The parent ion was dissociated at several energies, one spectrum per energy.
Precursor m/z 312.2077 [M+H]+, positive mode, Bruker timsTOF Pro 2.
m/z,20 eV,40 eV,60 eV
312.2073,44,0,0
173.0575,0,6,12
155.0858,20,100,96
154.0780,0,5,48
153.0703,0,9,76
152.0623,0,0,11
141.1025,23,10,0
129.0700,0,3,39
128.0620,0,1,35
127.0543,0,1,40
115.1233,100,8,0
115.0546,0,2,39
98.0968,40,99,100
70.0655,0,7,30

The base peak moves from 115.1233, C6H15N2+, at the lowest energy to 98.0968, C6H12N+, at the highest.
Chemical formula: C19H25N3O
Deduced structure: CC(NC(=O)NC1CCCN(C)C1)c1cccc2ccccc12
